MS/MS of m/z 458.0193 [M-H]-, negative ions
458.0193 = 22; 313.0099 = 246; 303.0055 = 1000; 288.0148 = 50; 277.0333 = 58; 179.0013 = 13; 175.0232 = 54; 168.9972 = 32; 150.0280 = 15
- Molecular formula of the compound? C18H11Cl2F4N5O
- Main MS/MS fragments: 303.0055 C11H4ClF4N4-, 175.0232 C5H2F3N4-, 168.9972 C7H3ClFN2-
- RDBE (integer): 13
- Best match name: Parimifasor
- SMILES: [nH]1nc(N=C(NC(=O)c2cccc(Cl)c2)Nc2cc(F)cc(Cl)c2)cc1C(F)(F)F
- Instrument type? Orbitrap ID-X
- Which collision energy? 30% (normalized)
